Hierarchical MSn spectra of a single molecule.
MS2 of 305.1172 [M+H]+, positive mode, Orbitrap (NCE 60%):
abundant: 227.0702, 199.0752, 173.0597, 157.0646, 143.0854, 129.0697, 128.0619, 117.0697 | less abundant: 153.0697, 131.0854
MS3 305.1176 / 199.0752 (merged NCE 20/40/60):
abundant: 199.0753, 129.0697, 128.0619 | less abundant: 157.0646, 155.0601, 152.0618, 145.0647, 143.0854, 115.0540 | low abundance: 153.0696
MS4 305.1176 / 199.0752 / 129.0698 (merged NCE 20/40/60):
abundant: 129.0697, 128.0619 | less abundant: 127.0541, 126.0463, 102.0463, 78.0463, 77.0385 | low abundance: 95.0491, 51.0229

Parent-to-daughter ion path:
C20H17O3+, minus C7H6O gives C13H11O2+
{"formula": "C20H16O3", "smiles": "O=c1oc2c(c(O)c1Cc1ccccc1)-c1ccccc1CC2", "name": "2-benzyl-1-hydroxy-5,6-dihydro-3H-benzo[f]chromen-3-one"}
